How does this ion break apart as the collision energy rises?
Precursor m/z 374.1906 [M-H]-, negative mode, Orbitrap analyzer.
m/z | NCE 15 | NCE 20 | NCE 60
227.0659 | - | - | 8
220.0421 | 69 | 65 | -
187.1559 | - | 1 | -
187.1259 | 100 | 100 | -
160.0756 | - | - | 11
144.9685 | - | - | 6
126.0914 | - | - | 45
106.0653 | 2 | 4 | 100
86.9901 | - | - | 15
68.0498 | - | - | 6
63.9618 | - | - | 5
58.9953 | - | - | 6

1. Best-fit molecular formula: C20H29N3O2S
2. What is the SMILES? CCCCN=C1SC(CC(=O)Nc2cccc(C)c2)C(=O)N1CCCC
